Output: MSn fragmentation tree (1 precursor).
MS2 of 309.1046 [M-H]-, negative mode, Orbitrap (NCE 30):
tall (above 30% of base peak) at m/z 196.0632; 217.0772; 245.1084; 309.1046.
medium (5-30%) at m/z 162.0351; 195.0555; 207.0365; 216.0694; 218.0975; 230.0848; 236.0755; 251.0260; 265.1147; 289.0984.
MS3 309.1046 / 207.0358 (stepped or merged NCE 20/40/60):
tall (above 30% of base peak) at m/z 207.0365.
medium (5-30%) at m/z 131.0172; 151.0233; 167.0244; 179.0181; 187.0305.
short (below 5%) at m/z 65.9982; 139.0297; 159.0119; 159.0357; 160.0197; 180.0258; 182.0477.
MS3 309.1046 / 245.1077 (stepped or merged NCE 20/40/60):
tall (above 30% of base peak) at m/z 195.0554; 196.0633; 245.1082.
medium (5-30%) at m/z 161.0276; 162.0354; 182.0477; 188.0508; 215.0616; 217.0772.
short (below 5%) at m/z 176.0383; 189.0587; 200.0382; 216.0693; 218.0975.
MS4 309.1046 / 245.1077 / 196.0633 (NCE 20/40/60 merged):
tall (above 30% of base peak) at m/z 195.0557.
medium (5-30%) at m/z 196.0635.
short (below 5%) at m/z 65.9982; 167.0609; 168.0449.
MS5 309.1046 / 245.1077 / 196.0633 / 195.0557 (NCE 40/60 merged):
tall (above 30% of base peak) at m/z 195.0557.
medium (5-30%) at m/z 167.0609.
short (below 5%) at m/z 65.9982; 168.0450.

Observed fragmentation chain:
C15H15F2N2O3-, minus CHFO2 gives C14H14FN2O-
{"formula": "C15H16F2N2O3", "smiles": "CCCNc1c(F)cc2c(=O)c(C(=O)O)cn(CC)c2c1F"}
